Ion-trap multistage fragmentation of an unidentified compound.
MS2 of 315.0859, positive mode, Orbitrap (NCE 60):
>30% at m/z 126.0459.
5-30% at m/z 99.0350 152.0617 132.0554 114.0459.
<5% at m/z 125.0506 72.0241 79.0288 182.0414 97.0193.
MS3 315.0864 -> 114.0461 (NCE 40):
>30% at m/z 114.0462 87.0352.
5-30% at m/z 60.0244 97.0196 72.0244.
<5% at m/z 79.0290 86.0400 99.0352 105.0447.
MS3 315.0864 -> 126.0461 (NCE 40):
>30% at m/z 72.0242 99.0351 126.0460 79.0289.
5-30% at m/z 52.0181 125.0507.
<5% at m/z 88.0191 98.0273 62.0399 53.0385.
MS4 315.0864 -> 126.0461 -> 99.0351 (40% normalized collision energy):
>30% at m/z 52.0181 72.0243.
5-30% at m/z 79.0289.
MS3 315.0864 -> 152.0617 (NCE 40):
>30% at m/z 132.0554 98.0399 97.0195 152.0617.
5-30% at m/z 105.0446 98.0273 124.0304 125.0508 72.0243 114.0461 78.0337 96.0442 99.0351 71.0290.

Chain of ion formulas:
C13H11F4N4O+ -(C9H6F3NO)-> C4H5FN3+
C13H11F4N4O+ -(C8H6F3NO)-> C5H5FN3+ -(CHN)-> C4H4FN2+
C13H11F4N4O+ -(C6H4F3NO)-> C7H7FN3+
{"adduct": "[M+H]+", "formula": "C13H10F4N4O", "smiles": "Fc1cncnc1N1CC(Oc2ccnc(C(F)(F)F)c2)C1"}
